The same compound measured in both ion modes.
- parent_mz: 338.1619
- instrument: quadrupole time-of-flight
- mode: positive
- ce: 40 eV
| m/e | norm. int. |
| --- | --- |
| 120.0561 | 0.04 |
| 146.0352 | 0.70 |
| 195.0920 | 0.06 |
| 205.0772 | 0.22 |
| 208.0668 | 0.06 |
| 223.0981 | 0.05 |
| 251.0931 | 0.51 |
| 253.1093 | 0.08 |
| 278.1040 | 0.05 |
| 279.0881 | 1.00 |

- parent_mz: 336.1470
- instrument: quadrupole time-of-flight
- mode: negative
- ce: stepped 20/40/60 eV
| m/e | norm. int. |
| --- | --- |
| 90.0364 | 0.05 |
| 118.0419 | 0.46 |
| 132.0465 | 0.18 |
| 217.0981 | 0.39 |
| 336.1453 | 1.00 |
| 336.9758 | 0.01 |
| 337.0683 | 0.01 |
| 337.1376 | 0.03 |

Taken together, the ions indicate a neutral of 337.1546 from 338.1619 as [M+H]+; 337.1543 from 336.1470 as [M-H]-.
Question: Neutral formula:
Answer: C18H19N5O2
Question: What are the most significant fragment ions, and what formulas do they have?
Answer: from the [M-H]- precursor, 217.0981 C12H13N2O2-, 132.0465 C8H6NO-, 118.0419 C6H4N3-
Question: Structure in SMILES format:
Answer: Cc1ccc(NC(=O)c2ccc3nncn3c2)cc1C(=O)NC(C)C
